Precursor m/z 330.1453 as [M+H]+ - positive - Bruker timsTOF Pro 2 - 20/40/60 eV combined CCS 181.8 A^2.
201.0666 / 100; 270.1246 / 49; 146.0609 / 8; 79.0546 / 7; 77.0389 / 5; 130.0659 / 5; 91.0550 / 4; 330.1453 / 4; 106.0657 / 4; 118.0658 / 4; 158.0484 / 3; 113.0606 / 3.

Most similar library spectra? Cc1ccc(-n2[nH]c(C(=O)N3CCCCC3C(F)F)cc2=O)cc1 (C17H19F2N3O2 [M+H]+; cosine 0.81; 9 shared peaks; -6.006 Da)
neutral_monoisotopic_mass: 329.1376
Formula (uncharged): C17H19N3O4
Give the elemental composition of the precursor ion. C17H20N3O4+
For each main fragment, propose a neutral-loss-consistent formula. 270.1246 C15H16N3O2+; 201.0666 C11H9N2O2+; 158.0484 C9H6N2O+; 113.0606 C6H9O2+; 91.0550 C7H7+; 79.0546 C6H7+; 77.0389 C6H5+
Which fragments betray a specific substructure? 77.0389 = phenyl
Substructures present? ester; amide; methoxy; benzene ring; pyrazole
Structure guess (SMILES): COC(=O)C1(NC(=O)c2cc(=O)n(-c3ccc(C)cc3)[nH]2)CCC1
